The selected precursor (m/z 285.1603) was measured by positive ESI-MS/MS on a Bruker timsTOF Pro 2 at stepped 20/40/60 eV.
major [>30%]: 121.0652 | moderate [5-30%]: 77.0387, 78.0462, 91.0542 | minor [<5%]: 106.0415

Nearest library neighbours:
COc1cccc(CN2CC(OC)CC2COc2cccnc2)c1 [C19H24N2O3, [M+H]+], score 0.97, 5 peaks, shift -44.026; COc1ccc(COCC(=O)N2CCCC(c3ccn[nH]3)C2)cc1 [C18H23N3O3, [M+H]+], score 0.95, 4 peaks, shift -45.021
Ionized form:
[M+H]+
Formulas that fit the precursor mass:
C17H20N2O2 (+1.9 ppm), C16H25ClO2 (-4.5 ppm), C10H25FN4S2 (+9.0 ppm); 23 CHNOPSFCl formulas within 10 ppm
What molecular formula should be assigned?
C17H20N2O2
Interpreted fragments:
121.0652 C8H9O+; 78.0462 C6H6+; 77.0387 C6H5+
In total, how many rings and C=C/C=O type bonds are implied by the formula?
9
Annotated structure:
COc1ccc(CN(C)C(C(N)=O)c2ccccc2)cc1
